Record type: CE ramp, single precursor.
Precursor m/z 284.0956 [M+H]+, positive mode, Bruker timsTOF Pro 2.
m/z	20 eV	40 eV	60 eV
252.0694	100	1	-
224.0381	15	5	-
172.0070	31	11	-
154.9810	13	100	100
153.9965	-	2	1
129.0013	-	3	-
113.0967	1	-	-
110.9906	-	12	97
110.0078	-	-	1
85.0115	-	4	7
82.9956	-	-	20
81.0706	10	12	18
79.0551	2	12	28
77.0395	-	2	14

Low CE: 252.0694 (C12H14NO3S+) most intense. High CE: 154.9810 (C6H3O3S+) most intense.
Fragments: 252.0694 C12H14NO3S+, 224.0381 C10H10NO3S+, 172.0070 C6H6NO3S+, 154.9810 C6H3O3S+, 110.9906 C5H3OS+, 82.9956 C4H3S+, 81.0706 C6H9+, 79.0551 C6H7+
Formula: C13H17NO4S
Smiles: COCCC1(NC(=O)c2ccc(C(=O)O)s2)CCC1
